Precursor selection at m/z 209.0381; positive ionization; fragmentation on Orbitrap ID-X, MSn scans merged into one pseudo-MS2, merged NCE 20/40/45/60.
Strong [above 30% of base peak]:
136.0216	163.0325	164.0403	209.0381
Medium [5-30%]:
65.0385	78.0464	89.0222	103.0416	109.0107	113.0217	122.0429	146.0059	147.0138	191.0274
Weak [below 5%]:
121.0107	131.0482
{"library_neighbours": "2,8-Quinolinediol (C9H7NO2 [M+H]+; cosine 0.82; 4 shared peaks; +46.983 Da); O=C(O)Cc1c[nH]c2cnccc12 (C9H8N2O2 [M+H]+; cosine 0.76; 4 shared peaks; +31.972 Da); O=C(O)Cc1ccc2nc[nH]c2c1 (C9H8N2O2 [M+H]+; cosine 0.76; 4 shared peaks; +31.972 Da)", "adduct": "[M+H]+", "candidate_formulas": "C9H8N2O2S (+0.8 ppm), C9H5F5 (-1.5 ppm), C8H10ClFO3 (+2.8 ppm); 6 CHNOPSFCl formulas within 5 ppm", "formula": "C9H8N2O2S", "fragments": "191.0274 C9H7N2OS+; 164.0403 C8H8N2S+; 163.0325 C8H7N2S+; 146.0059 C8H4NS+; 136.0216 C7H6NS+", "smiles": "Nc1nc2ccc(CC(=O)O)cc2s1"}
